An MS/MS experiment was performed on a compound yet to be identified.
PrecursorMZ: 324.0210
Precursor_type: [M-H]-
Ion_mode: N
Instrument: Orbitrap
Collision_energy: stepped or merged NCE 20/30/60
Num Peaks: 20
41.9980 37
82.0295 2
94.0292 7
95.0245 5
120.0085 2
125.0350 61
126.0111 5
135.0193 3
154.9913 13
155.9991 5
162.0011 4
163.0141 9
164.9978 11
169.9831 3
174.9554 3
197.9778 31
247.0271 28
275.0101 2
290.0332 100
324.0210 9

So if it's [M-H]-, the molecule itself is 324.0210 + 1.0073 = 325.0283 Da.
Of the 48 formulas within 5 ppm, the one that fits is C13H12ClN3O3S (-1.6 ppm, RDBE 9).
Observed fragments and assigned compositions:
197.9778 C8H5ClNOS-, loss of C5H6N2O2
169.9831 C7H5ClNS-, loss of C6H6N2O3
162.0011 C8H4NOS-, loss of C5H7ClN2O2
126.0111 C6H5ClN-, loss of C7H6N2O3S
125.0350 C5H5N2O2-, loss of C8H6ClNOS
95.0245 C4H3N2O-, loss of C9H8ClNO2S
41.9980 CNO-, loss of C12H11ClN2O2S; cyanate
Which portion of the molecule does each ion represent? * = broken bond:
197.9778 *SCC(=O)Nc1ccc(Cl)cc1
162.0011 *SCC(=O)Nc1ccc(*)cc1
126.0111 *Nc1ccc(Cl)cc1
125.0350 *Cc1cc(=O)[nH]c(=O)[nH]1
The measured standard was N-(4-chlorophenyl)-2-{[(2,6-dioxo-1,2,3,6-tetrahydro-4-pyrimidinyl)methyl]sulfanyl}acetamide (C13H12ClN3O3S), SMILES C(SCc1cc(=O)[nH]c(=O)[nH]1)C(=O)Nc1ccc(Cl)cc1.
